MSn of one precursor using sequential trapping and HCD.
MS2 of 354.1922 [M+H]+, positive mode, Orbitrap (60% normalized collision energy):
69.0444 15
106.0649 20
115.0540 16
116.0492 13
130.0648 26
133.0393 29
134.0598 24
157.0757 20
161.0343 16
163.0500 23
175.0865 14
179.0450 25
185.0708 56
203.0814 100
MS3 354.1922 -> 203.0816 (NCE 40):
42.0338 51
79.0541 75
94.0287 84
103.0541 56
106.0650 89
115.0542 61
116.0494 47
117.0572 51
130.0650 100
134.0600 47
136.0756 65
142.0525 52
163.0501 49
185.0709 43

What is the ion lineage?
C19H24N5O2+ -(C8H13N3)-> C11H11N2O2+
- Assigned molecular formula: C19H23N5O2
- Assigned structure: o1nc(C(C)C)c2c(C(=O)N3CCCC(n4ccnc4)C3)cc(C)nc12
